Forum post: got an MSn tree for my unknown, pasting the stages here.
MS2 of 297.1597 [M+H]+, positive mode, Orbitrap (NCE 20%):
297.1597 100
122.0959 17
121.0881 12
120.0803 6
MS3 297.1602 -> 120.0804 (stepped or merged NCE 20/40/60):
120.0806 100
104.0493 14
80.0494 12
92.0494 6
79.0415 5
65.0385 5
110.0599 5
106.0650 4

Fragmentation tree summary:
C18H21N2O2+ -(C10H11NO2)-> C8H10N+
FORMULA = C18H20N2O2
SMILES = c12ccc(OC)cc1CCN2C(=O)C(C)(C)c1cccnc1
NAME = 1-(5-methoxy-2,3-dihydro-1H-indol-1-yl)-2-methyl-2-(pyridin-3-yl)propan-1-one
